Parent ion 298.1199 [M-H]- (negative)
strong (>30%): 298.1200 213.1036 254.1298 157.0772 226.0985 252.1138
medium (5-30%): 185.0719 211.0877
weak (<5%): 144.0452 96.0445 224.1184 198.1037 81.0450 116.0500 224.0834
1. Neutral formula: C16H17N3O3
2. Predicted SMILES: Cc1ccn(-c2cccc(C(=O)N3CCCC3C(=O)O)c2)n1
3. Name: 1-[3-(3-methyl-1H-pyrazol-1-yl)benzoyl]pyrrolidine-2-carboxylic acid
4. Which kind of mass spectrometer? Bruker timsTOF Pro 2
5. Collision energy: 20 eV
6. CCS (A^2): 173.5
